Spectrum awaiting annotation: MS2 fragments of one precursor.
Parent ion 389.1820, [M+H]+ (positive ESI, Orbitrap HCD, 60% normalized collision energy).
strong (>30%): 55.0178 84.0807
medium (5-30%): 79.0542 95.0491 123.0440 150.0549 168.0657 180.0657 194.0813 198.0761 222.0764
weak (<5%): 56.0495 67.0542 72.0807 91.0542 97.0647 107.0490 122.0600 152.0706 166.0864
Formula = C19H24N4O5
Smiles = Cc1noc(C2CCCCN2C(=O)CCN2C(=O)C3C4CCC(O4)C3C2=O)n1
